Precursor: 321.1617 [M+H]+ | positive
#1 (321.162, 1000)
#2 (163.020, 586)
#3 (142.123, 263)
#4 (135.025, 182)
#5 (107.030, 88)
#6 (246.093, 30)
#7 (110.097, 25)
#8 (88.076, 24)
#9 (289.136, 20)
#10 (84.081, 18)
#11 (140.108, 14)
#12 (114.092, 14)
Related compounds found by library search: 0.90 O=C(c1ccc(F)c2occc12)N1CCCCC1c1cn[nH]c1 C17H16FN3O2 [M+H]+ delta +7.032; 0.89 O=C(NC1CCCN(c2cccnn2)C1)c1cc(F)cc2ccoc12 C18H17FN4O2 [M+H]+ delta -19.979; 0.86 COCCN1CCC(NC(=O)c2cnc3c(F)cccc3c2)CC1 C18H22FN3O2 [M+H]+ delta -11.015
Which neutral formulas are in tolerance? C9H23ClF2N6O2 (+1.6 ppm), C17H21FN2O3 (+2.5 ppm), C12H22ClFN6O (+5.2 ppm), C14H25FN2O3S (-8.0 ppm), C14H22F6O (-9.6 ppm); 34 CHNOPSFCl formulas within 10 ppm
What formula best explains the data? C17H21FN2O3
Annotate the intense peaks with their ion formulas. 246.093 C14H13FNO2+; 163.020 C9H4FO2+; 142.123 C8H16NO+; 135.025 C8H4FO+; 107.030 C7H4F+
What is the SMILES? COCCN1CCC(NC(=O)c2ccc(F)c3occc23)CC1
Instrument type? Bruker timsTOF Pro 2
Collision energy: stepped 20/40/60 eV
CCS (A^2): 174.4
